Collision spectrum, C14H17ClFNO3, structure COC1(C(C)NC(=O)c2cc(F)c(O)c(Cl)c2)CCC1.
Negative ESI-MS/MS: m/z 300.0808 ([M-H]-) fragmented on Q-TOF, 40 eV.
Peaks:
143.978;555
144.986;857
171.973;1000
186.985;69
187.992;69
214.008;616
272.050;965
300.082;225
Ion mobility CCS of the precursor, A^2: 173.5
